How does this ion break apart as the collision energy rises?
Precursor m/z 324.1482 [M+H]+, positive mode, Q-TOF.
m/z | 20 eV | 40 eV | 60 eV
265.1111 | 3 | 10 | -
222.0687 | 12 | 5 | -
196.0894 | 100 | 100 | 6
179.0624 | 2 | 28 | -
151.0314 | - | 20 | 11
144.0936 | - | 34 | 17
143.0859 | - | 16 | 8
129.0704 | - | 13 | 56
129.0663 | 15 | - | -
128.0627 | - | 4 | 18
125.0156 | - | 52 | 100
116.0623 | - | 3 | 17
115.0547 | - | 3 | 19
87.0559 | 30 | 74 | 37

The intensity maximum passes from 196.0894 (C11H15ClN+) at low energy to 125.0156 (C7H6Cl+) at high energy.
FRAGMENTS	265.1111 C14H18ClN2O+, 222.0687 C12H13ClNO+, 196.0894 C11H15ClN+, 179.0624 C11H12Cl+, 151.0314 C9H8Cl+, 144.0936 C11H12+, 143.0859 C11H11+, 129.0704 C10H9+
FORMULA	C16H22ClN3O2
SMILES	CC(=O)NCCNC(=O)N1CCC(c2ccc(Cl)cc2)CC1
NAME	N-(2-{[4-(4-chlorophenyl)piperidine-1-carbonyl]amino}ethyl)acetamide
